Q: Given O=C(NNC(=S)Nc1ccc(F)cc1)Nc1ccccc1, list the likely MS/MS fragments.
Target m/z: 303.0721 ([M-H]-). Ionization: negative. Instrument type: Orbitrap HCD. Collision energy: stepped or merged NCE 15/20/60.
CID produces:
184.0340(100)
269.0835(19)
135.0364(14)
303.0712(12)
72.9862(8)
150.0466(4)
198.0714(4)
92.0504(4)
